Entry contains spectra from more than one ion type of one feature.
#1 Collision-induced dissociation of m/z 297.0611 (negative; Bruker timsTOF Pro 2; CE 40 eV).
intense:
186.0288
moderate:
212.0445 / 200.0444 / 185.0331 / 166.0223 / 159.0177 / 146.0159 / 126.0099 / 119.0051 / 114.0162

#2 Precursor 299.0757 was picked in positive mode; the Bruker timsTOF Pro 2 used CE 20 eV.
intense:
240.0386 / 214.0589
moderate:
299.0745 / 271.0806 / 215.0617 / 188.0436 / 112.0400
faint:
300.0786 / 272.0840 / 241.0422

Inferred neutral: 298.0684 from 297.0611 as [M-H]-; 298.0684 from 299.0757 as [M+H]+
1. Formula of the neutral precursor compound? C12H9F3N4O2
2. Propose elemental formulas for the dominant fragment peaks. from the [M-H]- precursor, 212.0445 C9H5F3N3-; 186.0288 C7H3F3N3-; 185.0331 C8H4F3N2-; 166.0223 C7H2F2N3-; 146.0159 C7HFN3-
3. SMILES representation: CN1C(=O)CC(Nc2ccc(C(F)(F)F)c(C#N)n2)C1=O
4. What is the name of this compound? 6-[(1-methyl-2,5-dioxopyrrolidin-3-yl)amino]-3-(trifluoromethyl)pyridine-2-carbonitrile
